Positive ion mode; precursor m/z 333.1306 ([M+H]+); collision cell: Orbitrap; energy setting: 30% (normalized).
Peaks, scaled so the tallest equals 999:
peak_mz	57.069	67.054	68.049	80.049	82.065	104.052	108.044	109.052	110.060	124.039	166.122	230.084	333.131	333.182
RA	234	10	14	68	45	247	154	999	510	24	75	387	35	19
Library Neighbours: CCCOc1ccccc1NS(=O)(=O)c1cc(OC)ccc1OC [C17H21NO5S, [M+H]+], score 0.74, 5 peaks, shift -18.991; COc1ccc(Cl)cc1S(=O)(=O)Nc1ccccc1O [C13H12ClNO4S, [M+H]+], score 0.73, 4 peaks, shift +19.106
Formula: C14H24N2O3S2
Fragments: 230.084 C10H16NO3S+, 110.060 C6H8NO+, 109.052 C6H7NO+
Rdbe: 4
Smiles: CC(C)CS(=O)(=O)NCC(c1ccoc1)N1CCSCC1
